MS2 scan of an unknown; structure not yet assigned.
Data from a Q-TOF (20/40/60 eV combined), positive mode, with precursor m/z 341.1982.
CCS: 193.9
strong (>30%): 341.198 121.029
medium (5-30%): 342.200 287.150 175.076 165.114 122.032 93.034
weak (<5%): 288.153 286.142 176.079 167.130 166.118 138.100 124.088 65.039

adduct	[M+H]+
neutral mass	340.1899
precursor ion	C19H25N4O2+
fragments	175.076 C11H11O2+, 121.029 C7H5O2+, 93.034 C6H5O+
formula	C19H24N4O2
rdbe	10
groups	amide, benzene ring
smiles	CC(C)c1nnc2n1CCN(C(=O)c1ccc(OCC3CC3)cc1)C2
